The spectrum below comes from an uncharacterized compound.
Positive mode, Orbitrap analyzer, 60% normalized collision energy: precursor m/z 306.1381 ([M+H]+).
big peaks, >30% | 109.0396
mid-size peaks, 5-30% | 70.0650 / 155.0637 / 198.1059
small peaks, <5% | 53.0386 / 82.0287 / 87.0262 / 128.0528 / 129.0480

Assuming [M+H]+, what neutral mass results? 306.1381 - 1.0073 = 305.1308 Da.
Candidate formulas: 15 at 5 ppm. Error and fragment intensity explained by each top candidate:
C13H21ClFN3O2 +0.6 ppm, 95%
C14H19N5OS -0.7 ppm, 100%
C12H21FN3O3P +1.2 ppm, 97%
C11H20FN5O2S -4.4 ppm, 100%
Rather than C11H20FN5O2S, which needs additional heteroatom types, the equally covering C14H19N5OS is selected (-0.7 ppm, RDBE 8).
Fragment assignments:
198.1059 C9H16N3S+, loss of C5H4N2O
155.0637 C7H11N2S+, loss of C7H9N3O
129.0480 C5H9N2S+, loss of C9H11N3O
109.0396 C5H5N2O+, loss of C9H15N3S
70.0650 C4H8N+, loss of C10H12N4OS
Answer: C14H19N5OS, Cc1nc(N2CCN(C(=O)c3cn[nH]c3C)CC2)sc1C
